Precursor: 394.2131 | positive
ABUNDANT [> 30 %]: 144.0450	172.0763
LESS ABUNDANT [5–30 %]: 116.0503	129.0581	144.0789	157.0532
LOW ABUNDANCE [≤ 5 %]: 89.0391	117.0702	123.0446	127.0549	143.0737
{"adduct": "[M+H]+", "formula": "C23H27N3O3", "smiles": "CCn1cc(C(=O)N2CCC(NC(=O)c3cc(C)oc3C)CC2)c2ccccc21", "instrument": "Bruker timsTOF Pro 2", "collision_energy": "60 eV", "ccs": "203.7"}
